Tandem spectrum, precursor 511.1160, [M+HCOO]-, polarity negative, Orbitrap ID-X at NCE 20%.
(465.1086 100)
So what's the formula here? C22H21F3N2O4S. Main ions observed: 465.1086 C22H20F3N2O4S-. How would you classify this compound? Anilides. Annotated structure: Cc1c(C(=O)Nc2ccc(S(C)(=O)=O)cc2)cn(CCO)c1-c1ccccc1C(F)(F)F. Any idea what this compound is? Esaxerenone.
